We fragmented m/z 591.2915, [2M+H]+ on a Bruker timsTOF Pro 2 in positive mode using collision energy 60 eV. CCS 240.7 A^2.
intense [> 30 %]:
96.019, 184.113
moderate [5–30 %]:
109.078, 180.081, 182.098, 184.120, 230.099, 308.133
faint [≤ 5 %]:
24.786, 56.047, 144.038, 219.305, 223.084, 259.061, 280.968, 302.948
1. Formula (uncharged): C16H17N5O
2. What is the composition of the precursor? C32H35N10O2+
3. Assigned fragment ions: 184.113 C13H14N+; 180.081 C13H10N+; 96.019 C3H2N3O+
4. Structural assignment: O=C(c1c[nH]nn1)N1CCCCC1c1cc2ccccc2[nH]1
